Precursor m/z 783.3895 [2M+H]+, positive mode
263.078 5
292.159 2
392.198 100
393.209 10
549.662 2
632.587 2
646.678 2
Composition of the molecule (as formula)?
C23H25N3O3
Which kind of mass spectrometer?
Bruker timsTOF Pro 2
CE:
60 eV
CCS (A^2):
288.6
